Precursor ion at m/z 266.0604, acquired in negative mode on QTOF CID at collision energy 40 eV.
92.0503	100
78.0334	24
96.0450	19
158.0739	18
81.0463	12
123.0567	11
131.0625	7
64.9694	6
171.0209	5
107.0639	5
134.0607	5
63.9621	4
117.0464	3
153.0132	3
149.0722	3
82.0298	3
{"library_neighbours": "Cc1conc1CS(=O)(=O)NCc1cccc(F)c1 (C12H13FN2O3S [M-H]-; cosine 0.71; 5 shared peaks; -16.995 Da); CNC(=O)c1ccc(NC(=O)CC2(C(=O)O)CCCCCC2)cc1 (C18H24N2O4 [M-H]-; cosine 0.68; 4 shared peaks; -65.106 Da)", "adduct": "[M-H]-", "candidate_formulas": "C11H13N3O3S (-0.3 ppm), C9H7F2N7O (-1.3 ppm), C13H14ClNO3 (+5.4 ppm), C6H8F3N7O2 (-5.5 ppm); 28 CHNOPSFCl formulas within 10 ppm", "formula": "C11H13N3O3S", "fragments": "96.0450 C5H6NO-, 92.0503 C6H6N-, 78.0334 C5H4N-, 64.9694 HO2S-, 63.9621 O2S-", "smiles": "Cc1noc(C)c1S(=O)(=O)NCc1ccncc1"}
